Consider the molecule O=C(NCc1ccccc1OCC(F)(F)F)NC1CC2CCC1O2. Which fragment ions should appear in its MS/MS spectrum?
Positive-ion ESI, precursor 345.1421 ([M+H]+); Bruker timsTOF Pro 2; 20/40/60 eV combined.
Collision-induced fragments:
91.055 73
114.092 3
189.053 99
206.080 6
345.142 100
